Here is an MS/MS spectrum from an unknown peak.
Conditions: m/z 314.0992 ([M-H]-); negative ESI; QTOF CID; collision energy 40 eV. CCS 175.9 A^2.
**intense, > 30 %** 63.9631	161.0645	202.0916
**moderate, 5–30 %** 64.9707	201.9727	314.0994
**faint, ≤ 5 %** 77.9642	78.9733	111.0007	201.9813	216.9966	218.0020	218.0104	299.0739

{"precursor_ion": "C15H21ClNO2S-", "formula": "C15H22ClNO2S", "groups": "sulfonamide; benzene ring; aryl chloride", "smiles": "CC(NS(=O)(=O)CC1CCCCC1)c1ccc(Cl)cc1", "name": "N-[1-(4-chlorophenyl)ethyl]-1-cyclohexylmethanesulfonamide"}
